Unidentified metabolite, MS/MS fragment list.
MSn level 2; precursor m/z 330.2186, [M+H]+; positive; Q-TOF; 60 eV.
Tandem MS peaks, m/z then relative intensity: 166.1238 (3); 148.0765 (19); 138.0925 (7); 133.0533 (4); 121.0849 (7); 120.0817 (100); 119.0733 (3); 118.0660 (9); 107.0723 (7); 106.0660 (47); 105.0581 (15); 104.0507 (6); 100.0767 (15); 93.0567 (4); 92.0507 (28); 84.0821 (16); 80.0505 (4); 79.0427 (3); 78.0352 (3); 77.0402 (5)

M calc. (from [M+H]+): 330.2186 - 1.0073 = 329.2113 Da
The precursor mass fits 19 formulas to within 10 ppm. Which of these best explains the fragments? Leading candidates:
C16H28FN3O3 -0.4 ppm, 67%
C19H27N3O2 +3.0 ppm, 76%
C12H24FN9O +7.7 ppm, 79%
Equal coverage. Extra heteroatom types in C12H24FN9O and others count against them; C19H27N3O2 stands (+3.0 ppm, RDBE 8).
Identify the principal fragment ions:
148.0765 C9H10NO+, loss of C10H18N2O
120.0817 C8H10N+, loss of C11H18N2O2
106.0660 C7H8N+, loss of C12H20N2O2
105.0581 C7H7N+, loss of C12H21N2O2
100.0767 C5H10NO+, loss of C14H18N2O
92.0507 C6H6N+, loss of C13H22N2O2
84.0821 C5H10N+, loss of C14H18N2O2; tetrahydropyridinium (piperidine type)
The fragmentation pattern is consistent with CC(CC(=O)N1CCC(N2CCCCC2=O)CC1)c1ccncc1, formula C19H27N3O2.
